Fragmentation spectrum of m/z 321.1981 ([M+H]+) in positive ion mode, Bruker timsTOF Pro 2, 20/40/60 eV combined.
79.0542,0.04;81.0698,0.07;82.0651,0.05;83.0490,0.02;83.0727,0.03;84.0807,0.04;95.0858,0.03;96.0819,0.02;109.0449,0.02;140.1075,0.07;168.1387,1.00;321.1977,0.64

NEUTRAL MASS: 320.1900
FORMULA: C18H25FN2O2
SMILES: O=C(CN1CCC(C2CCOCC2)C1)NCc1ccccc1F
